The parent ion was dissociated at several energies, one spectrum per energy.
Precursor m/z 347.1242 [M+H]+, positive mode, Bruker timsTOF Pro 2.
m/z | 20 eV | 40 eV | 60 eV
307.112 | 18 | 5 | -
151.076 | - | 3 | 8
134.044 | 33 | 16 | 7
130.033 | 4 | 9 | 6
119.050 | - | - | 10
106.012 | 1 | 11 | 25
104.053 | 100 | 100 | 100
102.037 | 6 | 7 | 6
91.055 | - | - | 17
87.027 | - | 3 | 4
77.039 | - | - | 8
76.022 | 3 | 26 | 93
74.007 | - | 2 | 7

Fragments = 307.112 C15H19N2O3S+; 104.053 C4H10NS+; 91.055 C7H7+; 76.022 C2H6NS+
Formula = C15H20F2N2O3S
Name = N-{2-[3-(difluoromethoxy)-4-methoxyphenyl]ethyl}thiomorpholine-4-carboxamide
Smiles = COc1ccc(CCNC(=O)N2CCSCC2)cc1OC(F)F
